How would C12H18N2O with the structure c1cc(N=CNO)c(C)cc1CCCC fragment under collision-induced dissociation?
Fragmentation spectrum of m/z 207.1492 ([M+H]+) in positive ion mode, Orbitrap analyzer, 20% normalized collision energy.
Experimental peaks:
large [30-100%]: 175.1234 [C11H15N2+], 190.1468 [C12H18N2+], 207.1496 [C12H19N2O+] | medium [5-30%]: 130.0654 [C9H8N+], 147.0920 [C9H11N2+], 173.1203 [C12H15N+], 174.1282 [C12H16N+], 189.1391 [C12H17N2+]
